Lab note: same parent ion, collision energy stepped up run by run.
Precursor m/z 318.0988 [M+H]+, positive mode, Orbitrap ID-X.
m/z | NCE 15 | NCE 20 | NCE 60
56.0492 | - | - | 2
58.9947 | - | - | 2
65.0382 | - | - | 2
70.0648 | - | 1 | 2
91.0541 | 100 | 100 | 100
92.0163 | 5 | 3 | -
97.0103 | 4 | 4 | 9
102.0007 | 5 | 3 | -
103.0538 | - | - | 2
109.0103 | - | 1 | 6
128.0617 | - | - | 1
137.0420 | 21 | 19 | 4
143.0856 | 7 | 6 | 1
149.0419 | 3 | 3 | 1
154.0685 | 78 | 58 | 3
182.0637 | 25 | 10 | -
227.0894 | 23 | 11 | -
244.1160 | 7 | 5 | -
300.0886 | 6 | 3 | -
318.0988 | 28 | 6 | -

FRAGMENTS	182.0637 C9H12NOS+; 154.0685 C8H12NS+; 137.0420 C8H9S+; 91.0541 C7H7+
FORMULA	C17H19NOS2
SMILES	c1cccc(CSCC(=O)NCC2(c3ccsc3)CC2)c1
